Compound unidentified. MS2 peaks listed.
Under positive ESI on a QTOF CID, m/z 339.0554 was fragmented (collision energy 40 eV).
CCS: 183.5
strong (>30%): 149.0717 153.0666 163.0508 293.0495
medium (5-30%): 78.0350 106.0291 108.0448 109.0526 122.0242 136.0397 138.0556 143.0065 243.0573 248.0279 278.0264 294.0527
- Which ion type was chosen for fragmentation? [M+H]+
- Which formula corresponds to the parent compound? C15H12ClFN2O4
- Best-matching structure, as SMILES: COc1ccc(C(=O)NC(C(=O)O)c2ccc(Cl)c(F)c2)cn1
